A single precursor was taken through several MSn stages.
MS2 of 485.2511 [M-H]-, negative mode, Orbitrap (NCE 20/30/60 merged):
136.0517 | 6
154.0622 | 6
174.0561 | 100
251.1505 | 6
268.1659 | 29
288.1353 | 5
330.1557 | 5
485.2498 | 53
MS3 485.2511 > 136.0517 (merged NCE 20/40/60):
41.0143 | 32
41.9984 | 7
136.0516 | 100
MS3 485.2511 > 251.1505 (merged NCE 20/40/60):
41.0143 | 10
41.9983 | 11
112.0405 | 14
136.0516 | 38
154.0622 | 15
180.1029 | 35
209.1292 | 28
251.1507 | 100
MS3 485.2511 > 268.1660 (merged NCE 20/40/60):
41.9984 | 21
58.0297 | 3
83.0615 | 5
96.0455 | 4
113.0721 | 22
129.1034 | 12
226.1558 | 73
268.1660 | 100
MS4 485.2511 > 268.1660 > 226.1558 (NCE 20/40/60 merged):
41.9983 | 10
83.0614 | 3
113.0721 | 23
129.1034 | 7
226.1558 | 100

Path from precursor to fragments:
C24H33N6O5- -(C18H27N3O4)-> C6H6N3O-
C24H33N6O5- -(C12H14N2O3)-> C12H19N4O2-
C24H33N6O5- -(C11H11N3O2)-> C13H22N3O3- -(C2H2O)-> C11H20N3O2-
- Which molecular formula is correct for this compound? C24H34N6O5
- Elucidated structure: CC(=O)NC(CC(C)C)C(=O)NC(CCCN=C(N)N)C(=O)Nc1ccc2c(C)cc(=O)oc2c1
- What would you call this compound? Ac-Leu-Arg-AMC
